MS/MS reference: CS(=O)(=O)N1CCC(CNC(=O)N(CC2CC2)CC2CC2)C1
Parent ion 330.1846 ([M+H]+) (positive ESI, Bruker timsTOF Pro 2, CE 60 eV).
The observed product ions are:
major (over 30%):
84.0812 [C5H10N+]
moderate (5 to 30%):
70.0657 [C4H8N+], 79.0553 [C6H7+], 80.0498 [C5H6N+], 82.0658 [C5H8N+], 83.0734 [C5H9N+], 96.0812 [C6H10N+], 98.0607 [C5H8NO+], 108.0115 [C2H6NO2S+], 115.0546, 127.0868 [C6H11N2O+], 162.0583 [C6H12NO2S+], 178.0183
minor (up to 5%):
72.0814 [C4H10N+], 81.0577 [C5H7N+], 81.0699 [C6H9+], 91.0545 [C7H7+], 94.0647 [C6H8N+], 124.1134 [C8H14N+]
CCS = 176.1
